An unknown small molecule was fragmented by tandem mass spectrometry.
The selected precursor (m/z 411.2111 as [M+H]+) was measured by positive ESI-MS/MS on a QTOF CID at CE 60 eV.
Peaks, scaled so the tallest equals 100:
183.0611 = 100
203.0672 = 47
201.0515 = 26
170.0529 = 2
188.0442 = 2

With [M+H]+ as the ion type, we get M = 411.2111 - 1.0073 = 410.2038.
Taking C22H24F2N6 from the 96 candidates at 10 ppm (+1.9 ppm error, RDBE 13).
MS2 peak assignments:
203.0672 C13H9F2+, loss of C9H16N6
201.0515 C13H7F2+, loss of C9H18N6
183.0611 C13H8F+, loss of C9H17FN6
These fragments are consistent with 1-[bis(4-fluorophenyl)methyl]-4-[(1-cyclopropyl-1H-1,2,3,4-tetrazol-5-yl)methyl]piperazine, C22H24F2N6 (Fc1ccc(C(c2ccc(F)cc2)N2CCN(Cc3nnnn3C3CC3)CC2)cc1).
